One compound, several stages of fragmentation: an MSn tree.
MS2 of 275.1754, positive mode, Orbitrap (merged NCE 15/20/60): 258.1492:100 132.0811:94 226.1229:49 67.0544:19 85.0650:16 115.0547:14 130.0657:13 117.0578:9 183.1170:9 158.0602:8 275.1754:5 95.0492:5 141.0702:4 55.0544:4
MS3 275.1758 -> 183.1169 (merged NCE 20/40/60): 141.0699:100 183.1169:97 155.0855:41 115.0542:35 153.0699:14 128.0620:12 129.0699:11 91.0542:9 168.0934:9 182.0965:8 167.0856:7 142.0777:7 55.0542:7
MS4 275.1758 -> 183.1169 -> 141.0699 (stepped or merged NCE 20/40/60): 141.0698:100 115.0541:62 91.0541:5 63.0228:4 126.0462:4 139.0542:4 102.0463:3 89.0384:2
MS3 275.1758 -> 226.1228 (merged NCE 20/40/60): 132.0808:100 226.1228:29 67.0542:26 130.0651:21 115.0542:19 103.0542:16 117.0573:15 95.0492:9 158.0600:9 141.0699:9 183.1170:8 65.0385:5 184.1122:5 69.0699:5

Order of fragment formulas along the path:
C16H23N2O2+ -(CH7NO)-> C15H16NO+
{"adduct": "[M+H]+", "formula": "C16H22N2O2", "smiles": "c12ccccc1C(N)C(NC(=O)CC1(OC)CCC1)C2", "name": "N-[(1R,2R)-1-amino-2,3-dihydro-1H-inden-2-yl]-2-(1-methoxycyclobutyl)acetamide"}
